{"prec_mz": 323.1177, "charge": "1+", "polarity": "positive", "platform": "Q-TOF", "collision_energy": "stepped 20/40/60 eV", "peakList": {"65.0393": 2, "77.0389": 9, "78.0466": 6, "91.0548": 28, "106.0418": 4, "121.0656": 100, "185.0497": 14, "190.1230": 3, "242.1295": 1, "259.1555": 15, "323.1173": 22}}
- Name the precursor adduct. [M+H]+
- Anyone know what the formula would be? C14H18N4O3S
- What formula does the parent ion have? C14H19N4O3S+
- Main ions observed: 185.0497 C6H9N4OS+, 121.0656 C8H9O+, 91.0548 C7H7+, 78.0466 C6H6+, 77.0389 C6H5+
- List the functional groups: methoxy; sulfonamide; benzene ring
- In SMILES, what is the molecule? COc1cccc(CS(=O)(=O)NC2CCCn3ncnc32)c1
- Name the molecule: 1-(3-methoxyphenyl)-N-{5H,6H,7H,8H-[1,2,4]triazolo[1,5-a]pyridin-8-yl}methanesulfonamide
